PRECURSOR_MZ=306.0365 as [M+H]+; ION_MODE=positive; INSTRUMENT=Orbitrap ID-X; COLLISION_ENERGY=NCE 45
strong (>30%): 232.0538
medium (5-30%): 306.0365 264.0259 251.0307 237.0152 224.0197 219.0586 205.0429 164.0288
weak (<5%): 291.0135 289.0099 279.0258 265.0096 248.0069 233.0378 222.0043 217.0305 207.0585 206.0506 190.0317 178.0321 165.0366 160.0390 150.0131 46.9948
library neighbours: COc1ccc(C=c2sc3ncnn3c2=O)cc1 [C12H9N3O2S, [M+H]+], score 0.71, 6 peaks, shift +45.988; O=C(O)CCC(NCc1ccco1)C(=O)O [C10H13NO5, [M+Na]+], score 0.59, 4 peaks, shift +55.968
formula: C13H11N3O2S2
fragments: 291.0135 C12H9N3O2S2+; 279.0258 C12H11N2O2S2+; 264.0259 C11H10N3OS2+; 251.0307 C11H11N2OS2+; 232.0538 C11H10N3OS+; 219.0586 C11H11N2OS+; 206.0506 C10H10N2OS+; 205.0429 C10H9N2OS+
smiles: COc1ccc(-c2csc(N3C(=O)CNC3=S)n2)cc1
